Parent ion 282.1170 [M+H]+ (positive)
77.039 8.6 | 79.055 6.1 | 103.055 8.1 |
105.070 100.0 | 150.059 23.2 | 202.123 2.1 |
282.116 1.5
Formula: C14H19NO3S
Fragments: 150.059 C5H12NO2S+, 105.070 C8H9+, 103.055 C8H7+, 79.055 C6H7+, 77.039 C6H5+
Smiles: Cc1ccccc1CC(=O)N(C)C1CCS(=O)(=O)C1
Instrument: Bruker timsTOF Pro 2
Collision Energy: stepped 20/40/60 eV
